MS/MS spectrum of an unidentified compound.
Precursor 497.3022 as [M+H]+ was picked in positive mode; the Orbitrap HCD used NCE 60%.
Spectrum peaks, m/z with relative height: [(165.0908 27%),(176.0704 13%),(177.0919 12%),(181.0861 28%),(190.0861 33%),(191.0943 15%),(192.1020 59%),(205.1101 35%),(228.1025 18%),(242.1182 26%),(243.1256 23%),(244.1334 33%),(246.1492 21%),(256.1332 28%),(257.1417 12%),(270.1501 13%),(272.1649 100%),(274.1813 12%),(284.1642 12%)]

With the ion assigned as [M+H]+, the free molecule has mass 497.3022 - 1.0073 = 496.2949.
We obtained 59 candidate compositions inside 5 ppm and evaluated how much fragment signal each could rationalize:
C22H40N8O3S +1.0 ppm, 100%
C29H40N2O5 +2.4 ppm, 100%
C27H37FN6O2 -2.6 ppm, 95%
C27H42F2N2O2S +2.9 ppm, 100%
C19H39ClF2N10O -3.2 ppm, 100%
Candidate C29H40N2O5 preferred (+2.4 ppm, RDBE 11); candidates such as C22H40N8O3S achieve the same coverage only with more heteroatom kinds.
Fragment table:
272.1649 C17H22NO2+, loss of C12H19NO3
256.1332 C16H18NO2+, loss of C13H23NO3
244.1334 C15H18NO2+, loss of C14H23NO3
205.1101 C12H15NO2+, loss of C17H26NO3
192.1020 C11H14NO2+, loss of C18H27NO3
190.0861 C11H12NO2+, loss of C18H29NO3
165.0908 C10H13O2+, loss of C19H28N2O3
Fragment-to-structure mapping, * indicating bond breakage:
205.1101 *CC1NCCc2cc(OC)c(OC)cc21
192.1020 *C1NCCc2cc(OC)c(OC)cc21
190.0861 *C1NCCc2cc(OC)c(OC)cc21
Output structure CCC1C[N+]2([O-])CCc3cc(OC)c(OC)cc3C2CC1CC1NCCc2cc(OC)c(OC)cc21, formula C29H40N2O5.
State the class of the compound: Emetine alkaloids
